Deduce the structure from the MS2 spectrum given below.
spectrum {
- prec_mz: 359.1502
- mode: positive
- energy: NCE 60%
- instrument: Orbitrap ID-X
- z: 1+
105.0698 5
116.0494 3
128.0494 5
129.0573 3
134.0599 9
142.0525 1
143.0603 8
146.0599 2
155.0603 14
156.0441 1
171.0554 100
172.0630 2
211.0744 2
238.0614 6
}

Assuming [M+H]+, subtracting the adduct gives 359.1502 - 1.0073 = 358.1429 Da for the neutral.
My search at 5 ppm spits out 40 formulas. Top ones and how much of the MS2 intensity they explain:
C21H18N4O2 -0.1 ppm, 100%
C12H20FN8O2P -0.5 ppm, 100%
C11H16F2N10O2 +1.0 ppm, 100%
C18H19FN4O3 -3.3 ppm, 100%
Equal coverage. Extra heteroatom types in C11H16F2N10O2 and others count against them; C21H18N4O2 stands (-0.1 ppm, RDBE 15).
Fragment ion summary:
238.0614 C13H8N3O2+, loss of C8H11N
128.0494 C9H6N+, loss of C12H13N3O2
105.0698 C8H9+, loss of C13H10N4O2
Result: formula C21H18N4O2, SMILES O=C(Cc1nnc(-c2ccc3ncccc3c2)o1)NCCc1ccccc1
